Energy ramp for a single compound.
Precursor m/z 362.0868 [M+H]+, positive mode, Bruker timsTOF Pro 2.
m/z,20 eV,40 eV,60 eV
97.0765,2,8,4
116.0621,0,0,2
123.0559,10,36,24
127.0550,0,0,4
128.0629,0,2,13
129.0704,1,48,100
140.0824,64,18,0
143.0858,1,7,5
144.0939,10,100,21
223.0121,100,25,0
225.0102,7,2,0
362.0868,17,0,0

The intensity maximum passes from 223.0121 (C11H12Br+) at low energy to 129.0704 (C10H9+) at high energy.
Question: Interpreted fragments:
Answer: 223.0121 C11H12Br+; 144.0939 C11H12+; 140.0824 C6H10N3O+; 129.0704 C10H9+; 128.0629 C10H8+; 123.0559 C6H7N2O+
Question: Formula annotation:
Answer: C17H20BrN3O
Question: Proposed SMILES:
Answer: c1(Br)ccc2c(c1)CCCCC2NC(=O)c1cnn(C)c1C
